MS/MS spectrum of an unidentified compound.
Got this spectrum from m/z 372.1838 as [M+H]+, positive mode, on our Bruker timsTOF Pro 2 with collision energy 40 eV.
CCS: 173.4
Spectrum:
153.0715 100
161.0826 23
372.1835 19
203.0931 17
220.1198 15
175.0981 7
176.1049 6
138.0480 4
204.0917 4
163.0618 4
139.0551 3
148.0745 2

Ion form [M+H]+; neutral M computed as 372.1838 - 1.0073 = 371.1765.
55 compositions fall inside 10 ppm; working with C19H22FN5O2 (+2.1 ppm; RDBE 11).
Sub-formulas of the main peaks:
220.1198 C10H14N5O+, loss of C9H9FO
203.0931 C10H11N4O+, loss of C9H12FNO
175.0981 C9H11N4+, loss of C10H12FNO2
161.0826 C8H9N4+, loss of C11H14FNO2
153.0715 C9H10FO+, loss of C10H13N5O
In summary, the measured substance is COc1ccc(C(C)NC(=O)CCc2c(C)nc3ncnn3c2C)cc1F, of composition C19H22FN5O2.
